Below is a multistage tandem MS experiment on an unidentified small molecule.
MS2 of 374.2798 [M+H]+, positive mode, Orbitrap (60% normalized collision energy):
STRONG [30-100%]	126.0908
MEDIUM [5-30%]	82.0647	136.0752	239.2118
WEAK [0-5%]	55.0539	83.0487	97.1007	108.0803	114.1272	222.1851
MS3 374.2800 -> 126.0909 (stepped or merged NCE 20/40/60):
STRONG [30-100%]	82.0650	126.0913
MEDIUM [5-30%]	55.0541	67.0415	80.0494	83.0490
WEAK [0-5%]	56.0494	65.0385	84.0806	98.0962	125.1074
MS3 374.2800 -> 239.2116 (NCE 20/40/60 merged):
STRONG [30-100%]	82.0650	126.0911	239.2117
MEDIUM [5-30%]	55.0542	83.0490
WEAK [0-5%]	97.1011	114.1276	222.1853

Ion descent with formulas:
C22H36N3O2+ -(C15H24N2O)-> C7H12NO+
C22H36N3O2+ -(C8H9NO)-> C14H27N2O+
Formula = C22H35N3O2
Smiles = Cc1[nH]c(C(=O)N2CCC(CC(=O)NC3CCCCCC3)CC2)c(C)c1C
Name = N-cycloheptyl-2-[1-(3,4,5-trimethyl-1H-pyrrole-2-carbonyl)piperidin-4-yl]acetamide
